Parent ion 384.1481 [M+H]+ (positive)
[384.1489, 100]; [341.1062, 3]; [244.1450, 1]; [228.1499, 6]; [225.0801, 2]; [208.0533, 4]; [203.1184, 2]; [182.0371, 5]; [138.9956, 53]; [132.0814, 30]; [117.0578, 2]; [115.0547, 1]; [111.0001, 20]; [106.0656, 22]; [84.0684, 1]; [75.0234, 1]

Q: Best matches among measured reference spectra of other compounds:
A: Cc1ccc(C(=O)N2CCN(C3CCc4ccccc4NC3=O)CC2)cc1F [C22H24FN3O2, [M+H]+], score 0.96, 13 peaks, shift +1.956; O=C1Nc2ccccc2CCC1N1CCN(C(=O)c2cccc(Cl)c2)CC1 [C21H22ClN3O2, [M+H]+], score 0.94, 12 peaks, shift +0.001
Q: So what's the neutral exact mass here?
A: 383.1401
Q: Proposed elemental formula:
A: C21H22ClN3O2
Q: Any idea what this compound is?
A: 3-[4-(4-chlorobenzoyl)piperazin-1-yl]-2,3,4,5-tetrahydro-1H-1-benzazepin-2-one
Q: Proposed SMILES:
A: O=C1Nc2ccccc2CCC1N1CCN(C(=O)c2ccc(Cl)cc2)CC1
Q: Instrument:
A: Bruker timsTOF Pro 2
Q: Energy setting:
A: stepped 20/40/60 eV
Q: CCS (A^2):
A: 197.2
